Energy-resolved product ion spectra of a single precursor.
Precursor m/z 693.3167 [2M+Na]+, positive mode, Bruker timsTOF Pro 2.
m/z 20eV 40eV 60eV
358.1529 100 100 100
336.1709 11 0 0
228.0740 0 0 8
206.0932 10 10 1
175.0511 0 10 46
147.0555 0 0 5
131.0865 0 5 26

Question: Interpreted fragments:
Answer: 358.1529 C20H21N3NaO2+, 131.0865 C10H11+
Question: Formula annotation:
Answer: C20H21N3O2
Question: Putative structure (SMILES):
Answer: Cc1ccn(CC(=O)N(C)C2CCCc3ccccc32)c(=O)c1C#N
